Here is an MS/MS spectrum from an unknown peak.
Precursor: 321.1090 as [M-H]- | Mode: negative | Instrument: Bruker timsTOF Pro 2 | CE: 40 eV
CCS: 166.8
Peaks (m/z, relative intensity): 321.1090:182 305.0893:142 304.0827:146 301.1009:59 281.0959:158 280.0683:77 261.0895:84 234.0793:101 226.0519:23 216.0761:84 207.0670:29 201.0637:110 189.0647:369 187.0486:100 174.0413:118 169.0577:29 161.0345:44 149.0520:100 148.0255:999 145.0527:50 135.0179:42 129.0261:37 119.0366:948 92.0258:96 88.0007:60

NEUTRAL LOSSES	H3N (ammonia) to 304.0827
FORMULA	C14H13F3N6
SMILES	N#Cc1nccnc1N1CCCC(c2ncc(C(F)(F)F)[nH]2)C1
